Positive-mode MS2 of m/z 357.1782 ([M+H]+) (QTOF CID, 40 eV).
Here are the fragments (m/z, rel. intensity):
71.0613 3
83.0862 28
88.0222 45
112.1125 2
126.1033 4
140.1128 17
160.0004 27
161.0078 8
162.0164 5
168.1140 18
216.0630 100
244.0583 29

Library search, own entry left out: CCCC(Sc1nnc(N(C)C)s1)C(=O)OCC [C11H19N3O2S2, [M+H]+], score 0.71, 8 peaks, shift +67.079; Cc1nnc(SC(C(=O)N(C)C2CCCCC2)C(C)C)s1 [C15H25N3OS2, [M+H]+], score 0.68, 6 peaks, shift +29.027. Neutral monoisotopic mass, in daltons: 356.1705. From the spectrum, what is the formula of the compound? C16H28N4OS2. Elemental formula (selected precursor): C16H29N4OS2+. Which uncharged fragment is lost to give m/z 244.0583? C7H15N. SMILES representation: CC(C)C(Sc1nnc(N(C)C)s1)C(=O)N(C)C1CCCCC1.
